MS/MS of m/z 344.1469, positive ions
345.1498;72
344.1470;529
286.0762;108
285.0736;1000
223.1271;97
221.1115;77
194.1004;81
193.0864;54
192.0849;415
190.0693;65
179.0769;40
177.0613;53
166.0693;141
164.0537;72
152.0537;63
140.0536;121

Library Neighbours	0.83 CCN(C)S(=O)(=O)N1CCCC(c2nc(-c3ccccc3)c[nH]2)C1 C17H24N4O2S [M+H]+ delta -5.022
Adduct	[M+H]+
Candidate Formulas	C15H25N3O2S2 (+2.3 ppm), C14H30ClNO2S2 (-3.0 ppm), C19H21NO5 (-6.8 ppm), C23H18FNO (+6.9 ppm), C15H19F6NO (+7.4 ppm); 55 CHNOPSFCl formulas within 10 ppm
Formula	C15H25N3O2S2
Fragments	285.0736 C12H17N2O2S2+, 223.1271 C12H19N2S+, 192.0849 C11H14NS+, 166.0693 C9H12NS+, 140.0536 C7H10NS+
Smiles	C1CCN(S(=O)(=O)NC(C)C)CC1c1nc2c(s1)CCCC2
Instrument	Bruker timsTOF Pro 2
Collision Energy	20/40/60 eV combined
Ccs	176.1
